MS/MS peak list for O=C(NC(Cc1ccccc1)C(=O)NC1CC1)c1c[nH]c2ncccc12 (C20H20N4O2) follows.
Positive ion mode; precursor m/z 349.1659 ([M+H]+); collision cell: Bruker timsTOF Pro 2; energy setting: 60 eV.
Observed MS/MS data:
**tall (30-100%)** 145.0402 [C8H5N2O+] 118.0529 [C7H6N2+] 119.0607 [C7H7N2+]
**medium (5-30%)** 117.0453 [C7H5N2+] 128.0498 [C9H6N+] 103.0547 [C8H7+] 90.0343 [C6H4N+] 144.0564 [C8H6N3+] 91.0417 [C6H5N+] 92.0495 [C6H6N+]
**short (0-5%)** 247.0878 [C16H11N2O+] 264.1137 [C16H14N3O+] 91.0548 [C7H7+] 173.0590 120.0813 [C8H10N+] 219.0924
CCS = 195.0
